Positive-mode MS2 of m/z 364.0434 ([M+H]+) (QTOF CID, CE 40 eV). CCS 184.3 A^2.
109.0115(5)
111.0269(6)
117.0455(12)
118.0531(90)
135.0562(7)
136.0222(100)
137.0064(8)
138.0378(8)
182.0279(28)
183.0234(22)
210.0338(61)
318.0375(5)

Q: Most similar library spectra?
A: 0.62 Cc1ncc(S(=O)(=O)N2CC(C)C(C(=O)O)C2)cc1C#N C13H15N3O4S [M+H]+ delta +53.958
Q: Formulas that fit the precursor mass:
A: C10H16F2NO7PS (+2.2 ppm), C15H13N3O4S2 (+3.8 ppm), C9H18ClN3O6S2 (+9.8 ppm); 135 CHNOPSFCl formulas within 10 ppm
Q: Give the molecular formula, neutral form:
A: C15H13N3O4S2
Q: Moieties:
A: carboxylic acid, nitrile, sulfonamide, pyridine, thiophene
Q: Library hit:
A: 5-[(5-cyano-6-methylpyridin-3-yl)sulfonyl]-4H,5H,6H,7H-thieno[3,2-c]pyridine-4-carboxylic acid
Q: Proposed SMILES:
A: Cc1ncc(S(=O)(=O)N2CCc3sccc3C2C(=O)O)cc1C#N
